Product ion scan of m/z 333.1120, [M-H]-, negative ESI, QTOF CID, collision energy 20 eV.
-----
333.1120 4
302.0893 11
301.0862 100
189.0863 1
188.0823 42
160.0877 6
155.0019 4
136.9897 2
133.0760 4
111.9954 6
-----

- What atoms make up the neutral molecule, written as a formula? C16H19ClN4O2
- Fragment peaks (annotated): 301.0862 C15H14ClN4O-; 188.0823 C10H10N3O-; 160.0877 C9H10N3-; 155.0019 C6H4ClN2O-; 111.9954 C5H3ClN-
- Anyone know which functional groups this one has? amide; methoxy; pyridine; pyrrolidine; imidazole; aryl chloride
- Any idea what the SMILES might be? COC1CC(c2nc(C)c(C)[nH]2)N(C(=O)c2ccncc2Cl)C1
